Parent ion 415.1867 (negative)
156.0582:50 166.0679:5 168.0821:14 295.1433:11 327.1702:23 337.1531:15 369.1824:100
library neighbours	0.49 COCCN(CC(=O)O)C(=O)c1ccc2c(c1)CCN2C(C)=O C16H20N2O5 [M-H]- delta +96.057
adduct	[M+HCOO]-
formula	C21H26N2O4
fragments	369.1824 C21H25N2O4-; 337.1531 C20H21N2O3-; 327.1702 C19H23N2O3-; 295.1433 C18H19N2O2-; 168.0821 C12H10N-; 166.0679 C12H8N-; 156.0582 C11H8O-
smiles	COc1ccc2ccccc2c1CCNC(=O)C1CC(OC)CN1C(C)=O
instrument	Bruker timsTOF Pro 2
collision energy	20/40/60 eV combined
ccs	198.1
